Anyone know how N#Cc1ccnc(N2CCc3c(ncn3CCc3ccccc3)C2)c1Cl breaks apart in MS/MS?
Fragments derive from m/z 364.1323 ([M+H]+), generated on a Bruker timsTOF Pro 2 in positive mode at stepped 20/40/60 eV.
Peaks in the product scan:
High at m/z 105.070 [C8H9+] 364.133 [C20H19ClN5+].
Mid at m/z 77.040 [C6H5+] 79.055 [C6H7+] 103.055 [C8H7+] 166.017 [C7H5ClN3+] 199.124 [C13H15N2+].
Low at m/z 211.124 [C14H15N2+].
